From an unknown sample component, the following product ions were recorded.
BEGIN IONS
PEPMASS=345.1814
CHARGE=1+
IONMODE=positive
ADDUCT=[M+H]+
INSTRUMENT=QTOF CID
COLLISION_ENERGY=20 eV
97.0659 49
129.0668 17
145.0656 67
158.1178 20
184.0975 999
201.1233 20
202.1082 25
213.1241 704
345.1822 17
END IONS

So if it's [M+H]+, the molecule itself is 345.1814 - 1.0073 = 344.1741 Da.
Formula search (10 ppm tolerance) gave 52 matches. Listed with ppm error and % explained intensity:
C12H24N8O2S -0.5 ppm, 100%
C14H27F3N2O2S -1.2 ppm, 100%
C19H24N2O4 +1.5 ppm, 100%
C16H25FN2O5 -1.8 ppm, 100%
C9H22F2N8O4 +2.7 ppm, 100%
Rather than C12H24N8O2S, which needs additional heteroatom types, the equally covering C19H24N2O4 is selected (+1.5 ppm, RDBE 9).
Explained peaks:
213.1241 C10H17N2O3+, loss of C9H8O
184.0975 C9H14NO3+, loss of C10H11NO
145.0656 C10H9O+, loss of C9H16N2O3
97.0659 C6H9O+, loss of C13H16N2O3
Product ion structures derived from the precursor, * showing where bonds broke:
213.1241 *CNC(=O)N1CCOC2(CCCOC2)C1
184.0975 *C(=O)N1CCOC2(CCCOC2)C1
145.0656 *Cc1c(C)oc2ccccc12
97.0659 *CC1(*)CCCOC1
Hit: N-[(2-methyl-1-benzofuran-3-yl)methyl]-1,8-dioxa-4-azaspiro[5.5]undecane-4-carboxamide, C19H24N2O4, Cc1oc2ccccc2c1CNC(=O)N1CCOC2(CCCOC2)C1
